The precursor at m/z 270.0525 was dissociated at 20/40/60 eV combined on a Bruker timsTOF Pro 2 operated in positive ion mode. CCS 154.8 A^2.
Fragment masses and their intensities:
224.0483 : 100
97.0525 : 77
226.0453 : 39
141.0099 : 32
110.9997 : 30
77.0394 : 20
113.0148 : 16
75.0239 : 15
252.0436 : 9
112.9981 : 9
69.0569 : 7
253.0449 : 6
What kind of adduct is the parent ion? [M+H]+. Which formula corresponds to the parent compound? C12H12ClNO4. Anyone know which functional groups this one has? carboxylic acid; amide; benzene ring; aryl chloride. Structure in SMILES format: O=C(COc1ccccc1Cl)NC1(C(=O)O)CC1.
